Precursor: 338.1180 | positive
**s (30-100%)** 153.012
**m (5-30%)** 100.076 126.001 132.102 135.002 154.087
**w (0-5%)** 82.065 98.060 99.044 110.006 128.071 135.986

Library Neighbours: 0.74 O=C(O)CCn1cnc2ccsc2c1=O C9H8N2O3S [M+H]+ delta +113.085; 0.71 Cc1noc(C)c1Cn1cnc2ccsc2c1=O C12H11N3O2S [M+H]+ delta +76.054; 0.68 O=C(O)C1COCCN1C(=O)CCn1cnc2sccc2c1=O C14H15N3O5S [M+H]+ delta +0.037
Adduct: [M+H]+
Formula: C15H19N3O4S
Fragments: 154.087 C8H12NO2+; 153.012 C6H5N2OS+; 100.076 C5H10NO+
Name: 3-{3-[3-(methoxymethyl)morpholin-4-yl]-3-oxopropyl}-3H,4H-thieno[2,3-d]pyrimidin-4-one
Smiles: COCC1COCCN1C(=O)CCn1cnc2sccc2c1=O
Instrument: Bruker timsTOF Pro 2
Collision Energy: 60 eV
